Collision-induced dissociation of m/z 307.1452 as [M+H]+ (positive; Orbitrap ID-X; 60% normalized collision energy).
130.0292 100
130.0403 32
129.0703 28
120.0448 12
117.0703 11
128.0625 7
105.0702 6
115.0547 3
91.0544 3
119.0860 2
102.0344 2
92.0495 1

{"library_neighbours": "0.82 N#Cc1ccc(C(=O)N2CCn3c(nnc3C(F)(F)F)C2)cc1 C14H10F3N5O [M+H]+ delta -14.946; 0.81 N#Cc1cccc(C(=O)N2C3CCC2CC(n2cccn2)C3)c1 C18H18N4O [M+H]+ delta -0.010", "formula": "C19H18N2O2", "precursor_ion": "C19H19N2O2+", "smiles": "c12ccccc1CC(CN(C)C(=O)c1ccc(C#N)cc1)OC2"}
